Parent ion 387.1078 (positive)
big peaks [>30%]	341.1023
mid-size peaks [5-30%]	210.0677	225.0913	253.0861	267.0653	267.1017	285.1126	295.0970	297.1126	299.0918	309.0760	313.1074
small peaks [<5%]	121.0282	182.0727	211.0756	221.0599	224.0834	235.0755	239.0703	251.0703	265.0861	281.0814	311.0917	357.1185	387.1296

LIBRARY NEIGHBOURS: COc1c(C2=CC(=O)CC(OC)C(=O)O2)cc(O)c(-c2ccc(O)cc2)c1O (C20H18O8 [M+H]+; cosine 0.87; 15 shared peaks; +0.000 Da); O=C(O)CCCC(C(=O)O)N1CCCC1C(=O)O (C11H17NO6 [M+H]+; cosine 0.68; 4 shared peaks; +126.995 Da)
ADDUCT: [M+H]+
FORMULA: C20H18O8
FRAGMENTS: 341.1023 C19H17O6+, 313.1074 C18H17O5+, 309.0760 C18H13O5+, 267.1017 C17H15O3+, 225.0913 C15H13O2+
CLASS: Benzene and substituted derivatives / Biphenyls and derivatives
SMILES: c1(OC)cc(-c2ccc(O)cc2)c(OC)c(O)c1C1=CC(=O)OC1CC(=O)O
NAME: Terphenolide
INSTRUMENT: Orbitrap ID-X, MSn scans merged into one pseudo-MS2
COLLISION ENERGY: stepped or merged NCE 15/20/40/60
